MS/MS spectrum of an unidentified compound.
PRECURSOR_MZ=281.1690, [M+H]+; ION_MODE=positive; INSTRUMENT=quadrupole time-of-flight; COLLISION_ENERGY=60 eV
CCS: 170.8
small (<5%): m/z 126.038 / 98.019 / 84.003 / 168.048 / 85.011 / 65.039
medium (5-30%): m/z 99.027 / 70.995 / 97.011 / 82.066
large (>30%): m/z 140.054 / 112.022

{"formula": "C15H24N2OS", "rdbe": "5", "smiles": "Cc1nc(CCCC(=O)NC2CCCC2(C)C)cs1"}
